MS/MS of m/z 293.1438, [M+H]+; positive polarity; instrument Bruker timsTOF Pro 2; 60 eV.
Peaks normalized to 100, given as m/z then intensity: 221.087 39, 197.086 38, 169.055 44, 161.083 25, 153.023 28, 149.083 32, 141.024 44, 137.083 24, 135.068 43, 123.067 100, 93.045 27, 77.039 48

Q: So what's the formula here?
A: C14H20N4OS
Q: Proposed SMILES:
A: OCC1C2CN(c3cc(N4CCSCC4)ncn3)CC12
